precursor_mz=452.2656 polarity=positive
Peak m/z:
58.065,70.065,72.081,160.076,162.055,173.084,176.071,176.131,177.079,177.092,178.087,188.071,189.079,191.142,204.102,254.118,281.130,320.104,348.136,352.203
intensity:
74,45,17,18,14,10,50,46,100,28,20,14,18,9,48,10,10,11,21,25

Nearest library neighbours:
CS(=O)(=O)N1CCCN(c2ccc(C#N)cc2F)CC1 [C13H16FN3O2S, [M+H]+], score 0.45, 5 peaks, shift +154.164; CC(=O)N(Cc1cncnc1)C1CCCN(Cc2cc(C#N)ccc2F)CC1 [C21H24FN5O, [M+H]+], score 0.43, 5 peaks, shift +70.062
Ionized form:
[M+H]+
Candidate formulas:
C25H33N5O3 (0.0 ppm), C25H41NO2S2 (+1.0 ppm), C21H41NO7S (-4.5 ppm), C19H38ClN5O5 (+4.8 ppm); 36 CHNOPSFCl formulas within 5 ppm
Provide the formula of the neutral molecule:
C25H33N5O3
RDB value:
12
Which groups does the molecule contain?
methoxy; tertiary amine; aniline nitrogen; urea; benzene ring; piperazine
What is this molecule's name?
(rac)-BAY1238097
Translate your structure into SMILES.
CNC(=O)N1N=C(c2ccc(N3CCN(C)CC3)cc2)c2cc(OC)c(OC)cc2CC1C
MS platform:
Orbitrap ID-X
CE:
NCE 60%
